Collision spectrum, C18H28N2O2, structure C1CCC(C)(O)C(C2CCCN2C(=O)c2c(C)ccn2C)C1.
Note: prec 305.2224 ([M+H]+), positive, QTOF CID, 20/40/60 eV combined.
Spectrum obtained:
masses <- c(94.066, 122.061, 191.119, 287.212)
heights <- c(5, 100, 6, 38)
Collision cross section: 171.4
